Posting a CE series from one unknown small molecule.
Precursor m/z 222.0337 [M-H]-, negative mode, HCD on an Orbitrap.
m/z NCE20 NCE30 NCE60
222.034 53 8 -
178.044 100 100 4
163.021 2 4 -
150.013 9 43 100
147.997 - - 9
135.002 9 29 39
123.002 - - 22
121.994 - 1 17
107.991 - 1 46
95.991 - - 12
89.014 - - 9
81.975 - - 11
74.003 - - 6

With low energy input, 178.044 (C8H8N3S-) is the prominent product ion; with high energy input, 150.013 (C6H4N3S-) is.
FORMULA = C9H9N3O2S
SMILES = CC(Nc1ncnc2sccc12)C(=O)O
